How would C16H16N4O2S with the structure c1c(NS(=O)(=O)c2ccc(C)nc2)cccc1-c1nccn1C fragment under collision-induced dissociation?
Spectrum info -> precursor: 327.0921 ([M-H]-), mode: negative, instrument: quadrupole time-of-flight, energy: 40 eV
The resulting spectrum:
MAJOR [> 30 %]	171.0808, 172.0879 [C10H10N3-], 247.0994, 261.1157, 263.1310, 327.0936 [C16H15N4O2S-]
MODERATE [5–30 %]	108.0457, 170.0723 [C10H8N3-]
MINOR [≤ 5 %]	92.0501 [C6H6N-], 156.0124 [C6H6NO2S-], 157.0649, 221.0955
